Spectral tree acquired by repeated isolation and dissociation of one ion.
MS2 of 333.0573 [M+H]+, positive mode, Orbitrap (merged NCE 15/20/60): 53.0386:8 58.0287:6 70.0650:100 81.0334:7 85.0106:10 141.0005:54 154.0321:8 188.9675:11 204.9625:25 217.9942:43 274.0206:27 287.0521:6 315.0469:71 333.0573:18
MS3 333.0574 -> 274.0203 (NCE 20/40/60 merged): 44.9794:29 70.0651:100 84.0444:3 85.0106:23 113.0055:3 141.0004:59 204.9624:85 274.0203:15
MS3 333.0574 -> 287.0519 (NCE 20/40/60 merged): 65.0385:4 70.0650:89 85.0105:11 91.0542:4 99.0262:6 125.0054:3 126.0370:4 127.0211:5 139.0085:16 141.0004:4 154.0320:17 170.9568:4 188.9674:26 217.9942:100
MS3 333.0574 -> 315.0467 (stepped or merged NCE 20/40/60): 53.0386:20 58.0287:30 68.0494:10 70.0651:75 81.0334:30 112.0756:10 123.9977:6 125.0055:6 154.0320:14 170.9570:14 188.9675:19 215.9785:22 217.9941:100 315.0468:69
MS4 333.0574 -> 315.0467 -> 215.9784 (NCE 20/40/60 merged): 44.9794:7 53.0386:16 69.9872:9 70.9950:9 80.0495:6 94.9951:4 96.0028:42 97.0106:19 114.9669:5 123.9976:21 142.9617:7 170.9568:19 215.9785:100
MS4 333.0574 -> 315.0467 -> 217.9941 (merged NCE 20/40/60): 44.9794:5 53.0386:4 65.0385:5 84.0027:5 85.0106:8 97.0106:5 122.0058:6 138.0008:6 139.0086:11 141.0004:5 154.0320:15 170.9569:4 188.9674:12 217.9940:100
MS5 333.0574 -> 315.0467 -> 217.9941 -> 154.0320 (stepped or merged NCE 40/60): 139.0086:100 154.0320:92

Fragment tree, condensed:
C12H17N2O5S2+ -(C2H5NO)-> C10H12NO4S2+
C12H17N2O5S2+ -(CH2O2)-> C11H15N2O3S2+
C12H17N2O5S2+ -(H2O)-> C12H15N2O4S2+ -(C5H9NO)-> C7H6NO3S2+
C12H17N2O5S2+ -(H2O)-> C12H15N2O4S2+ -(C5H7NO)-> C7H8NO3S2+
Which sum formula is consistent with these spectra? C12H16N2O5S2. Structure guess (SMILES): CNC(=O)C1CCCN1S(=O)(=O)c1c(C)csc1C(=O)O.
